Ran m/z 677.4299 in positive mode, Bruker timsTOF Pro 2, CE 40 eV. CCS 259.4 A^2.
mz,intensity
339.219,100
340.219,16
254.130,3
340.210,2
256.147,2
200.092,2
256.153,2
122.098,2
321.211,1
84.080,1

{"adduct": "[2M+H]+", "neutral_mass": "338.2107", "formula": "C20H26N4O", "smiles": "O=C(c1ccn(-c2ccccc2)n1)N1CCC(N2CCCCC2)CC1", "name": "1'-(1-phenyl-1H-pyrazole-3-carbonyl)-1,4'-bipiperidine"}
